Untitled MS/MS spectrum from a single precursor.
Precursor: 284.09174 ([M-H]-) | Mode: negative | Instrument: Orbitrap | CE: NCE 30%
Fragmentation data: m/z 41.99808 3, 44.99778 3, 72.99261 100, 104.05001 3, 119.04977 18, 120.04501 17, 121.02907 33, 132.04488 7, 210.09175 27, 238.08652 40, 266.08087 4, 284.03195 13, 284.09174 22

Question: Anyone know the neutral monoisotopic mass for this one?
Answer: 285.1001
Question: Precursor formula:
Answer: C16H14NO4-
Question: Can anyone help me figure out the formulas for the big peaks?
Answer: 238.08652 C15H12NO2-; 210.09175 C14H12NO-; 120.04501 C7H6NO-; 119.04977 C8H7O-; 72.99261 C2HO3-
Question: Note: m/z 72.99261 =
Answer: C2HO3-
Question: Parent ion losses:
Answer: CH2O2 (formic acid (or H2O + CO)) to 238.08652
Question: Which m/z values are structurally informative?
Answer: 41.99808 = cyanate
Question: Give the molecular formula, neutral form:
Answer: C16H15NO4
Question: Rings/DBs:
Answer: 10
Question: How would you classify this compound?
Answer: Benzoic acids and derivatives
Question: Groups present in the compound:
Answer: carboxylic acid, amide, alcohol, benzene ring
Question: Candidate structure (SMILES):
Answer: O=C(NC(c1ccccc1)C(O)C(=O)O)c1ccccc1
